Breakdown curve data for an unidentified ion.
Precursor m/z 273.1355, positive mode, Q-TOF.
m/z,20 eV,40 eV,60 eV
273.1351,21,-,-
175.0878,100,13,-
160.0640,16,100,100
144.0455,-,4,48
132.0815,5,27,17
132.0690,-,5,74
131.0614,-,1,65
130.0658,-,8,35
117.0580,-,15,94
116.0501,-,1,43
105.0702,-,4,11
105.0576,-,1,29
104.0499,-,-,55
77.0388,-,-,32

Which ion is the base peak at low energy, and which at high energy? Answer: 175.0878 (C10H11N2O+) and 160.0640 (C9H8N2O+), respectively.
Note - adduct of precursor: [M+H]+
Which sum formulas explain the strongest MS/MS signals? 175.0878 C10H11N2O+, 160.0640 C9H8N2O+, 144.0455 C9H6NO+, 132.0815 C9H10N+, 132.0690 C8H8N2+, 131.0614 C8H7N2+, 130.0658 C9H8N+, 117.0580 C8H7N+
Molecular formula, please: C14H16N4O2
Please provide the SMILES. CCc1noc(CNc2cccc3c2CCNC3=O)n1
Name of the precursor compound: 5-{[(3-ethyl-1,2,4-oxadiazol-5-yl)methyl]amino}-1,2,3,4-tetrahydroisoquinolin-1-one
